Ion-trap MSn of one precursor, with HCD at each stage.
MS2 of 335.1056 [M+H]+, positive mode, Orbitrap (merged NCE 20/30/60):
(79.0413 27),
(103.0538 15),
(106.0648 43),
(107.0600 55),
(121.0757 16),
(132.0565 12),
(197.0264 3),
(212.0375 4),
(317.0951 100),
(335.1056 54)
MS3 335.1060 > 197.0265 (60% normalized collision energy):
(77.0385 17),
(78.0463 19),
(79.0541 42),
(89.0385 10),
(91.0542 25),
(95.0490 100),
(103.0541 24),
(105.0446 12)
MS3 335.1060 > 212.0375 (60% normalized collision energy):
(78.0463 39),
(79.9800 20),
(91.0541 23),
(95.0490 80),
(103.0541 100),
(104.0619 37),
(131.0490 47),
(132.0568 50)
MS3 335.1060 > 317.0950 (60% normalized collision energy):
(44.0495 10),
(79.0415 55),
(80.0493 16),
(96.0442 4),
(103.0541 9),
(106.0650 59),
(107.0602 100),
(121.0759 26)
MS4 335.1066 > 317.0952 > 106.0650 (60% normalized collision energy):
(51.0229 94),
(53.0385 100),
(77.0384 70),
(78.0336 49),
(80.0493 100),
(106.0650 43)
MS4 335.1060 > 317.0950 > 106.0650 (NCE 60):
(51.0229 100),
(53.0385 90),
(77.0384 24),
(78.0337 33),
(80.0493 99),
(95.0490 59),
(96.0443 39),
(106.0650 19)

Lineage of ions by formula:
C16H19N2O4S+ -(C7H10N2O)-> C9H9O3S+
C16H19N2O4S+ -(C7H9NO)-> C9H10NO3S+
C16H19N2O4S+ -(H2O)-> C16H17N2O3S+ -(C9H9NO3S)-> C7H8N+
C16H19N2O4S+ -(H2O)-> C16H17N2O3S+ -(C9H9NO3S)-> C7H8N+
1. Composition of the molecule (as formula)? C16H18N2O4S
2. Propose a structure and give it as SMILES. CCc1ccc(S(=O)(=O)NC(C)c2cccnc2)cc1C(=O)O
